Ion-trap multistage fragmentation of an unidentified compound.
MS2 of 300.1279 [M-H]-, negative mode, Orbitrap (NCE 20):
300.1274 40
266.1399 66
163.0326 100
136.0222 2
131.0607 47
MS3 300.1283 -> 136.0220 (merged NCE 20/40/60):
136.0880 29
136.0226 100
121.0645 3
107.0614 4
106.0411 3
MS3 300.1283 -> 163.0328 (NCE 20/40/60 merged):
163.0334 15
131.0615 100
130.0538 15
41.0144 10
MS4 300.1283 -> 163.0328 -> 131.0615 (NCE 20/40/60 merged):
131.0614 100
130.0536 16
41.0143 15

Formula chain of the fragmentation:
C15H18N5S- -(C8H12N4)-> C7H6NS-
C15H18N5S- -(C7H11N3)-> C8H7N2S- -(S)-> C8H7N2-
Question: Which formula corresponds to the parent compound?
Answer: C15H19N5S
Question: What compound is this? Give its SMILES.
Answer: Cc1ccc(NC(=S)NN(C)c2nc(C)cnc2C)cc1
Question: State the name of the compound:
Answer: 2-(3,6-dimethyl-2-pyrazinyl)-2-methyl-N-(4-methylphenyl)hydrazinecarbothioamide
